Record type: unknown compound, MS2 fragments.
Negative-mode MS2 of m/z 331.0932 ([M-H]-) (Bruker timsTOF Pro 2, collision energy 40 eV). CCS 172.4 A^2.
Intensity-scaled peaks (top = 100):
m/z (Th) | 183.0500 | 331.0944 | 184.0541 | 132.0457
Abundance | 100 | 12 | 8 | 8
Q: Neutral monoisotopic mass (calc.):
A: 332.1006
Q: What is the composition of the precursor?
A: C14H17F2N2O3S-
Q: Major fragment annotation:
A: 132.0457 C8H6NO-
Q: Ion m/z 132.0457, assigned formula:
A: C8H6NO-
Q: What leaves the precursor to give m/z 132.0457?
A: C6H11F2NO2S
Q: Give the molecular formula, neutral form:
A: C14H18F2N2O3S
Q: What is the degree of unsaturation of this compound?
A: 6
Q: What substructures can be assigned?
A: amide, sulfonamide, benzene ring, piperidine
Q: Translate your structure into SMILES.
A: Cc1ccc(NC(=O)C(F)F)cc1S(=O)(=O)N1CCCCC1
